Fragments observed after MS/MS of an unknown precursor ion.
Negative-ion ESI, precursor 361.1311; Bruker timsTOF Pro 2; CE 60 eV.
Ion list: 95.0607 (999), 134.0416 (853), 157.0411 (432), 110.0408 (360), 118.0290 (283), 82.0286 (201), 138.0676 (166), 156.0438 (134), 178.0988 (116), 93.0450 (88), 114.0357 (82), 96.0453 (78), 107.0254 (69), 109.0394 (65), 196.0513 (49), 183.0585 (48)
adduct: [M+HCOO]-
formula: C16H17FN4O2
smiles: n1c(C)c(C(=O)NC2CC(=O)N(c3ccccc3F)C2)cn1C
name: N-[1-(2-fluorophenyl)-5-oxopyrrolidin-3-yl]-1,3-dimethyl-1H-pyrazole-4-carboxamide
